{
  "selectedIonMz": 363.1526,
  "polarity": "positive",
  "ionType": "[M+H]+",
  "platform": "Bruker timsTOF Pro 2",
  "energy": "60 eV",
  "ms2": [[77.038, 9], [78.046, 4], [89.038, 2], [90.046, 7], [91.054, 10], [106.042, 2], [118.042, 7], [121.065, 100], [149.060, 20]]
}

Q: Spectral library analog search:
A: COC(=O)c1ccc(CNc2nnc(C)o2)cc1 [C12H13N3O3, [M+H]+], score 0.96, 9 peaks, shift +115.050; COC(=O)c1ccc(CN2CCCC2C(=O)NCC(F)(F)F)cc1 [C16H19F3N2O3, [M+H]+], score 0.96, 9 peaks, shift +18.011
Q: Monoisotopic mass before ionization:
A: 362.1442
Q: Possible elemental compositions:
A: C19H20F2N2O3 (+3.1 ppm), C27H19F (-4.8 ppm), C14H21ClF2N6O (+5.5 ppm), C19H23ClF4 (+8.0 ppm), C9H24F2N8OS2 (-8.1 ppm); 92 CHNOPSFCl formulas within 10 ppm
Q: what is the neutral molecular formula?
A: C19H20F2N2O3
Q: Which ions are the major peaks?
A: 149.060 C9H9O2+; 121.065 C8H9O+; 91.054 C7H7+
Q: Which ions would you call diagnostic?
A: 91.054 = benzyl/tropylium, 77.038 = phenyl
Q: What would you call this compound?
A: methyl 4-[({[(2,6-difluorophenyl)carbamoyl]methyl}(ethyl)amino)methyl]benzoate
Q: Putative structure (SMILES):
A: CCN(CC(=O)Nc1c(F)cccc1F)Cc1ccc(C(=O)OC)cc1
